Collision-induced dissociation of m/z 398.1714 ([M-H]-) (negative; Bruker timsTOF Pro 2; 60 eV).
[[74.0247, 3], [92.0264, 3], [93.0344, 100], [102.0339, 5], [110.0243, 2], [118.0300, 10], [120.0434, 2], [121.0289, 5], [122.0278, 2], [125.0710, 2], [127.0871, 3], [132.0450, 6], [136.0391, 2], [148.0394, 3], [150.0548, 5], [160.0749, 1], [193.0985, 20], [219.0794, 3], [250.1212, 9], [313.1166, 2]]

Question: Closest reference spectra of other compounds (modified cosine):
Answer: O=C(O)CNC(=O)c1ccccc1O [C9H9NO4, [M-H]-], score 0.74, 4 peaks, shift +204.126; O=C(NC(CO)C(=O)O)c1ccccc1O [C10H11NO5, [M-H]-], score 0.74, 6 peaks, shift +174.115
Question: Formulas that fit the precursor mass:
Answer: C22H26FN3OS (+1.5 ppm), C21H25N3O5 (-1.9 ppm), C22H23F2N3O2 (+7.1 ppm); 93 CHNOPSFCl formulas within 10 ppm
Question: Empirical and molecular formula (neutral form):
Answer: C21H25N3O5
Question: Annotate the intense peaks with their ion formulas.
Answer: 250.1212 C12H16N3O3-; 193.0985 C10H13N2O2-; 132.0450 C8H6NO-; 118.0300 C7H4NO-; 93.0344 C6H5O-
Question: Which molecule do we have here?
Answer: 2-[(2-ethoxyphenyl)formamido]-N-[1-(furan-2-carbonyl)piperidin-4-yl]acetamide
Question: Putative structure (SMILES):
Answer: CCOc1ccccc1C(=O)NCC(=O)NC1CCN(C(=O)c2ccco2)CC1
